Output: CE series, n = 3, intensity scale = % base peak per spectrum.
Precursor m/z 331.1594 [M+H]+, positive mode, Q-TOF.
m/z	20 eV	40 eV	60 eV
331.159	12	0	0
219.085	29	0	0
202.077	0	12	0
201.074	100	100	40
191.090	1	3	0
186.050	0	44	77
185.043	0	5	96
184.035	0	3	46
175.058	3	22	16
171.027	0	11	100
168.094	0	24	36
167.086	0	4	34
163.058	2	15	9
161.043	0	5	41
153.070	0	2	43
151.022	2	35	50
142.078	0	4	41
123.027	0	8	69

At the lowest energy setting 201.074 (C13H13S+) is the base peak; at the highest, 171.027 (C11H7S+) is.
Q: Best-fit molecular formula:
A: C17H22N4OS
Q: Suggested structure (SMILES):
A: Cc1ccc(SC2CCCC2)c(C(=O)NCc2ncnn2C)c1
